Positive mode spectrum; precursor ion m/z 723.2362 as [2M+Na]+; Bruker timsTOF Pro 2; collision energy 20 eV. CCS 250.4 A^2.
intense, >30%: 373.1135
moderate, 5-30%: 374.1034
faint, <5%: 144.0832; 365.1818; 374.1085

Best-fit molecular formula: C18H17F3N2O2
Groups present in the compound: amide; benzene ring; trifluoromethyl
Structural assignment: CC(=O)Nc1cccc(C(=O)NCCc2ccc(C(F)(F)F)cc2)c1
